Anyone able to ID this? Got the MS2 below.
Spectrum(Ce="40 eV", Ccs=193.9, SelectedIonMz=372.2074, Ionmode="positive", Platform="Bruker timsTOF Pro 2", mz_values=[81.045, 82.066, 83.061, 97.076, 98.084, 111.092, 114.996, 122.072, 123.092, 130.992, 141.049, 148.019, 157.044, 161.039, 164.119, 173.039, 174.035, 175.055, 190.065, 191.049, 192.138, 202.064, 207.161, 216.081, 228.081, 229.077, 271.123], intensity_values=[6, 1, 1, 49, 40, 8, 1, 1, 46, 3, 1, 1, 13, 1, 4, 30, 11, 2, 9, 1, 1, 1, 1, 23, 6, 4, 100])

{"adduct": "[M+H]+", "formula": "C16H29N5O3S", "rdbe": "5", "smiles": "C(C(=O)N(CC)CC)N1CCN(S(=O)(=O)c2cn(C(C)C)cn2)CC1", "name": "N,N-diethyl-2-(4-{[1-(propan-2-yl)-1H-imidazol-4-yl]sulfonyl}piperazin-1-yl)acetamide"}
